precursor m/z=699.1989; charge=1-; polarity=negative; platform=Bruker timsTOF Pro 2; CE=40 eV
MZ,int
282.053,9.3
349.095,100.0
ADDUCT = [2M-H]-
FORMULA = C13H17F3N4O2S
FRAGMENTS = 282.053 C9H11F3N3O2S-
SMILES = N#CCCCS(=O)(=O)NCC1CCc2nc(C(F)(F)F)cn2C1
